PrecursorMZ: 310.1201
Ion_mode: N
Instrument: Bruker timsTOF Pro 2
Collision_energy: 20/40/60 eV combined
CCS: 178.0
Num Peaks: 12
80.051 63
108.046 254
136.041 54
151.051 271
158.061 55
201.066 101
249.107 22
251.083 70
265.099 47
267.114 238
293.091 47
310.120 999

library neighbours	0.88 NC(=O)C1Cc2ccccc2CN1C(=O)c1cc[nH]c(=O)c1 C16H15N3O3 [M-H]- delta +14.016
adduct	[M-H]-
candidate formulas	C17H17N3O3 (+1.2 ppm), C11H22ClN3O5 (+8.3 ppm), C14H21N3O3S (-9.6 ppm); 37 CHNOPSFCl formulas within 10 ppm
formula	C17H17N3O3
smiles	Cc1cc(C(=O)N2Cc3ccccc3CC2C(N)=O)cc(=O)[nH]1
